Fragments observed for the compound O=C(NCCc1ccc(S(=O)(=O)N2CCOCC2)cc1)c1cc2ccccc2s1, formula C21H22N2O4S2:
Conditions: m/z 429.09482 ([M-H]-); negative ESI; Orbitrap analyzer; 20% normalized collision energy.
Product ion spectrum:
- 240.07001 | 999 [C11H14NO3S-],
- 133.01132 | 313 [C8H5S-],
- 429.09616 | 301 [C21H21N2O4S2-],
- 41.99802 | 141 [CNO-],
- 44.99766 | 70
